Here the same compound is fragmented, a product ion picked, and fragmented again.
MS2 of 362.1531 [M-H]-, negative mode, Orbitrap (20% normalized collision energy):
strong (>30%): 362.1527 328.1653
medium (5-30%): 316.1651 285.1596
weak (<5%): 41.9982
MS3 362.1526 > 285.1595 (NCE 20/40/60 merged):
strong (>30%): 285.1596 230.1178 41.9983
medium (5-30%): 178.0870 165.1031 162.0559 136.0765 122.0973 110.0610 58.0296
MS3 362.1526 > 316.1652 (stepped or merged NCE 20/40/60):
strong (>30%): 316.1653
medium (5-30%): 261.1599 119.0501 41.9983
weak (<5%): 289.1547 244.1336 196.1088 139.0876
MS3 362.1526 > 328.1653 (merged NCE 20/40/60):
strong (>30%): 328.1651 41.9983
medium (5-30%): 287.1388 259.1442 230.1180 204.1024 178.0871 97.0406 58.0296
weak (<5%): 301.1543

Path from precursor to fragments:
C18H24N3O3S- -(CH3NOS)-> C17H21N2O2-
C18H24N3O3S- -(CH2S)-> C17H22N3O3-
C18H24N3O3S- -(H2S)-> C18H22N3O3-
Formula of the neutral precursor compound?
C18H25N3O3S
2D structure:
O=C(CCCCC1SCC2NC(=O)NC21)NCCc1ccc(O)cc1
What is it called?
Biotinyl tyramide
